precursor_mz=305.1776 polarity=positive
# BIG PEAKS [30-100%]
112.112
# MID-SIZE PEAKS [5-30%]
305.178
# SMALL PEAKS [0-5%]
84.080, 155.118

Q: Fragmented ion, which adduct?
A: [M+H]+
Q: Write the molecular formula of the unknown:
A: C16H21FN4O
Q: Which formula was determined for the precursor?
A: C16H22FN4O+
Q: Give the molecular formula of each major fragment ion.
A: 112.112 C7H14N+
Q: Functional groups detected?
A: tertiary amine, benzene ring, pyrrolidine, aryl fluoride
Q: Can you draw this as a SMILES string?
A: c1(NCC2CCCN2CC)nnc(Cc2ccccc2F)o1
Q: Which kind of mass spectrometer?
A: Orbitrap ID-X
Q: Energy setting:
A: NCE 30
